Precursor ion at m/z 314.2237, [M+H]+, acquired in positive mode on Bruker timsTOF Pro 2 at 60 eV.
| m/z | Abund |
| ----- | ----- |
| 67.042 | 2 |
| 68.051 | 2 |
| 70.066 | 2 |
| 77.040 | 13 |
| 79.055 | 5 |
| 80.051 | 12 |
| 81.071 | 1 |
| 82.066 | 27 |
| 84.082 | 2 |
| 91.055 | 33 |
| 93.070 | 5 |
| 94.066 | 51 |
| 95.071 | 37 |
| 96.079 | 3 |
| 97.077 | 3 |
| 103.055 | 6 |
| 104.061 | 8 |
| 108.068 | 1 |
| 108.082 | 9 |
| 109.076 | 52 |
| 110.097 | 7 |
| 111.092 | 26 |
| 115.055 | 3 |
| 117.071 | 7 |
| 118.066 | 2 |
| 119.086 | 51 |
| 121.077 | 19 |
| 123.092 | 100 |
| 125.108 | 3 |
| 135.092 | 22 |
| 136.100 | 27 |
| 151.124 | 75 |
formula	C19H27N3O
smiles	Cc1ccc(C)c(CC(=O)NC(C)Cc2c(C)nn(C)c2C)c1
name	2-(2,5-dimethylphenyl)-N-[1-(1,3,5-trimethyl-1H-pyrazol-4-yl)propan-2-yl]acetamide
